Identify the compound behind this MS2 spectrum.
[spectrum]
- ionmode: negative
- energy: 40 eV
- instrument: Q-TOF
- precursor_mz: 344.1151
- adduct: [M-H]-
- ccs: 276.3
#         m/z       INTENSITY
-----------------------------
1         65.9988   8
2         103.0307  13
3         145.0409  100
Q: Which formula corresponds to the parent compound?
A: C19H15N5O2
Q: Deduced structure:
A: O=C(Nc1ccc(Cn2cccn2)cc1)c1cc(-c2ccncc2)on1
